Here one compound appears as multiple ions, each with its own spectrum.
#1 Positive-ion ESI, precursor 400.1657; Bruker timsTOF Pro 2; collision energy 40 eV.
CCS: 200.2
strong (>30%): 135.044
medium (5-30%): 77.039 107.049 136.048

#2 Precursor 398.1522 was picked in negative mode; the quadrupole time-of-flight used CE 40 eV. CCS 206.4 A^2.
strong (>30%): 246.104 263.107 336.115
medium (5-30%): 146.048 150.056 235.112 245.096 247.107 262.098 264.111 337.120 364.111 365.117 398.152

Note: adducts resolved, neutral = 399.1584 from 400.1657 as [M+H]+, 399.1595 from 398.1522 as [M-H]-.
formula	C24H21N3O3
fragments	from the [M+H]+ precursor, 135.044 C8H7O2+; 107.049 C7H7O+; 77.039 C6H5+
smiles	COc1cccc(C(=O)Nc2ccc(C)cc2-c2nc3ccc(C)cc3nc2O)c1
name	N-[2-(3-hydroxy-6-methylquinoxalin-2-yl)-4-methylphenyl]-3-methoxybenzamide
